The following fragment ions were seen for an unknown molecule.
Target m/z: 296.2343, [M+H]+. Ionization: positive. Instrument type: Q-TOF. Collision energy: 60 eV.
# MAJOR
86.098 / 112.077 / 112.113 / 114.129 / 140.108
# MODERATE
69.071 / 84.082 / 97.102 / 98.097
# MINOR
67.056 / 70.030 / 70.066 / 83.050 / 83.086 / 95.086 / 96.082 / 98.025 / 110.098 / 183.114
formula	C16H29N3O2
smiles	CC1CC(C)CN(C(=O)NCCC(=O)N2CCCCC2)C1
